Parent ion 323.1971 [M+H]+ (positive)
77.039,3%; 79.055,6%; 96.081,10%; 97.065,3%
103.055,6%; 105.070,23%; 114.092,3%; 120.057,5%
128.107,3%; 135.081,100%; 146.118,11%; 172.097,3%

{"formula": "C17H26N2O4", "fragments": "146.118 C7H16NO2+, 135.081 C9H11O+, 120.057 C8H8O+, 105.070 C8H9+, 103.055 C8H7+, 96.081 C6H10N+, 79.055 C6H7+, 77.039 C6H5+", "groups": "alcohol, methoxy, urea, benzene ring, pyrrolidine", "smiles": "COc1ccc(C(C)NC(=O)N2CC(OC)CC2(C)CO)cc1", "instrument": "Bruker timsTOF Pro 2", "collision_energy": "40 eV", "ccs": "180.9"}
